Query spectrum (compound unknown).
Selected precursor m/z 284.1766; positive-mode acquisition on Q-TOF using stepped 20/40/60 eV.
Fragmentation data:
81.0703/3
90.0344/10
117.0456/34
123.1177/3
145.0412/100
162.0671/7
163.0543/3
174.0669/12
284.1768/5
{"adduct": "[M+H]+", "formula": "C17H21N3O", "smiles": "CC(C)C1N(C(=O)c2cccc3[nH]cnc23)CC12CCC2"}
